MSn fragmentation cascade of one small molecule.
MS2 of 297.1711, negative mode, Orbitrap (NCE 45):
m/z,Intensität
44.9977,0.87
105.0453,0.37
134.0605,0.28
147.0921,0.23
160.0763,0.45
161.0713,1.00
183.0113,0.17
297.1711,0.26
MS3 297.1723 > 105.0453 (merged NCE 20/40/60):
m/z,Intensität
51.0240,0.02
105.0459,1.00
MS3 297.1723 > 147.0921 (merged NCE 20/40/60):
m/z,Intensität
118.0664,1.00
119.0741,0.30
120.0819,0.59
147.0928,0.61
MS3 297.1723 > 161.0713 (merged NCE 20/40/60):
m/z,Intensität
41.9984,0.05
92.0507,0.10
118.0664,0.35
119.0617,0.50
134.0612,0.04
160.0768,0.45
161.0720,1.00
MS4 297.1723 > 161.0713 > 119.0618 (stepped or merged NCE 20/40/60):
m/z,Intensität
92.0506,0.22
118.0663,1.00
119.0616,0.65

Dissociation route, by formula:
C17H21N4O- -(C11H16N2O)-> C6H5N2-
C17H21N4O- -(C8H10N2O)-> C9H11N2-
C17H21N4O- -(C8H12N2)-> C9H9N2O- -(C2H2O)-> C7H7N2-
ADDUCT	[M-H]-
FORMULA	C17H22N4O
SMILES	CC(=O)Nc1cccc(C(C)NCc2cnc3n2CCC3)c1
